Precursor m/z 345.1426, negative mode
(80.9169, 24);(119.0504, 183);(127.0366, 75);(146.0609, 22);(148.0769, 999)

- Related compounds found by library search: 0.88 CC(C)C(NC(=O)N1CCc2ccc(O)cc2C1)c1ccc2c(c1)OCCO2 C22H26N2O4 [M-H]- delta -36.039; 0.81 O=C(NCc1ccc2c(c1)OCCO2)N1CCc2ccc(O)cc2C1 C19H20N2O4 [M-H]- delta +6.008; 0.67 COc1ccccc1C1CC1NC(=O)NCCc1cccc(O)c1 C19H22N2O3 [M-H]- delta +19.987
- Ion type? [M-H]-
- Elemental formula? C19H20F2N2O2
- In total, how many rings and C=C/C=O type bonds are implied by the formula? 10
- Putative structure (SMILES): CC(Cc1c(F)cccc1F)NC(=O)N1CCc2ccc(O)cc2C1
- Which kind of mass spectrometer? Bruker timsTOF Pro 2
- Collision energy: 40 eV
- CCS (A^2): 173.6
